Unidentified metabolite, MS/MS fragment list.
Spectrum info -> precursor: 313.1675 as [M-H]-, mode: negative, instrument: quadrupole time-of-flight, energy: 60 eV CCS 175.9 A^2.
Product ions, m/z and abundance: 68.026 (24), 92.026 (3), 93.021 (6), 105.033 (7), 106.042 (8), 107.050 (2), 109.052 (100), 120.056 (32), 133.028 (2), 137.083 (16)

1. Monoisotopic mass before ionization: 314.1743
2. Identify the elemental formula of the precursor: C17H21N4O2-
3. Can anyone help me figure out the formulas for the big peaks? 137.083 C6H9N4-; 120.056 C6H6N3-; 109.052 C4H5N4-; 106.042 C5H4N3-; 105.033 C7H5O-; 93.021 C3HN4-; 92.026 C4H2N3-; 68.026 C2H2N3-
4. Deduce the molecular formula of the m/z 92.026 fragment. C4H2N3-
5. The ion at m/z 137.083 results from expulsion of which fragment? C11H12O2
6. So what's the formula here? C17H22N4O2
7. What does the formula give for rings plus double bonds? 9
8. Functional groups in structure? amide, benzene ring
9. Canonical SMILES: CC(C)Oc1ccccc1CC(=O)NC1(c2nnc[nH]2)CCC1
